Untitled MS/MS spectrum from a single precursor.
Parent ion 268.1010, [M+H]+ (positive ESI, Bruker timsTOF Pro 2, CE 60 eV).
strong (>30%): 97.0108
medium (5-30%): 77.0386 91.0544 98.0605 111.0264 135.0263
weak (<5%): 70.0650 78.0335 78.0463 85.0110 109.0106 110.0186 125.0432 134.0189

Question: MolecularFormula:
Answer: C13H17NO3S
Question: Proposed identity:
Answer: 1-[4-(thiophen-2-yl)butanoyl]pyrrolidine-3-carboxylic acid
Question: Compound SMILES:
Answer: O=C(O)C1CCN(C(=O)CCCc2cccs2)C1
